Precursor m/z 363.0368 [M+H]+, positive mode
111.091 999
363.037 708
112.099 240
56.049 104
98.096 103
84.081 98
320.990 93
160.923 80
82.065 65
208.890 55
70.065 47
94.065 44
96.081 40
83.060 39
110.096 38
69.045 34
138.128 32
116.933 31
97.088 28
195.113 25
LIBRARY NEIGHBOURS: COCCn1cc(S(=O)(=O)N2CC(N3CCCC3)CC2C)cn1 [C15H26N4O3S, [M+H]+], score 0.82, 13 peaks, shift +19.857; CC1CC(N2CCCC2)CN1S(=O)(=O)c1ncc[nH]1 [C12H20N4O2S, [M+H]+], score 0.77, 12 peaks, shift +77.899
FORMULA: C13H19BrN2O3S
SMILES: CC1CC(N2CCCC2)CN1S(=O)(=O)c1occc1Br
INSTRUMENT: Orbitrap ID-X
COLLISION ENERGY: merged NCE 15/20/45/60
